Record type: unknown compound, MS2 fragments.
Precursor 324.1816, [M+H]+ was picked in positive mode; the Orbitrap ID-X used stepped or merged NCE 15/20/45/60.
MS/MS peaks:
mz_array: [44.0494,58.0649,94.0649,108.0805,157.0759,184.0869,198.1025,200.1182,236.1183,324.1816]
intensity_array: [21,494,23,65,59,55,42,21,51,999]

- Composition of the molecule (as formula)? C18H21N5O
- Structure, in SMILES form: NC(=O)CN1CC2CN(c3ccc(-c4ccccc4)nn3)CC2C1
- Identify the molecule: 2-[5-(6-phenylpyridazin-3-yl)-octahydropyrrolo[3,4-c]pyrrol-2-yl]acetamide
